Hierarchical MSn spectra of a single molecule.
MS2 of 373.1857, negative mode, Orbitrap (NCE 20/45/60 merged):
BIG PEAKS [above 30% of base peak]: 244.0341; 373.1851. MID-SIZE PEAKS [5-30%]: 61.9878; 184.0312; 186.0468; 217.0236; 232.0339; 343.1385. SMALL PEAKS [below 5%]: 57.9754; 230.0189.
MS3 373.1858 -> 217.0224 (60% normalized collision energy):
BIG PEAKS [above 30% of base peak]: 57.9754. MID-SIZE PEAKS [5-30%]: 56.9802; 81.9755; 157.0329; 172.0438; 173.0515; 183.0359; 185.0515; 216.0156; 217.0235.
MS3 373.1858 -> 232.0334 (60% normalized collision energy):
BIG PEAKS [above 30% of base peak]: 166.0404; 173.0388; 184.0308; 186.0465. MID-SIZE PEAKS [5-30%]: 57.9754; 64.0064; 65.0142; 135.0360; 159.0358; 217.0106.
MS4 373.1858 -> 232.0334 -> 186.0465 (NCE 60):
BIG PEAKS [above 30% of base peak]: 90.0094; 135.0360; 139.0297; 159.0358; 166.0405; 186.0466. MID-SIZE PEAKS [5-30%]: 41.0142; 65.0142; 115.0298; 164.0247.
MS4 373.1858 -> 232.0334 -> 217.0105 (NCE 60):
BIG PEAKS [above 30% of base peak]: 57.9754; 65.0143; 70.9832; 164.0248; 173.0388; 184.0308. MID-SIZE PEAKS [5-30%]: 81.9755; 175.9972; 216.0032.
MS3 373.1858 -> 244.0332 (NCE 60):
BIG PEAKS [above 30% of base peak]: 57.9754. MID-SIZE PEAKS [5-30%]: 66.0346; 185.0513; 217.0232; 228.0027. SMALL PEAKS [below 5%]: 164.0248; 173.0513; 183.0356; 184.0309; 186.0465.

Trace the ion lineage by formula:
C20H26FN4S- -(C9H19N)-> C11H7FN3S- -(CH2S)-> C10H5FN3-
C20H26FN4S- -(C9H19N)-> C11H7FN3S- -(CH3)-> C10H4FN3S-
Precursor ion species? [M-H]-. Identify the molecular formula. C20H27FN4S. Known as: 4-))4-(Diethylamino)-1-methylbutyl(amino-6-fluoro-2-(methylsulfanyl)-3-quinolinecarbonitrile. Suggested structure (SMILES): CCN(CC)CCCC(C)Nc1c(C#N)c(SC)nc2ccc(F)cc12.
